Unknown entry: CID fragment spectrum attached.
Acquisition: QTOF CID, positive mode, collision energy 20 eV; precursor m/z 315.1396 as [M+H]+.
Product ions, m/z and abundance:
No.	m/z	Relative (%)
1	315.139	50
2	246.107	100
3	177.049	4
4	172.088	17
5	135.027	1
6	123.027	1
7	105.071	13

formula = C15H18N6S
smiles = n1c(C(C)C)nsc1NCc1cccc(Cn2cncn2)c1
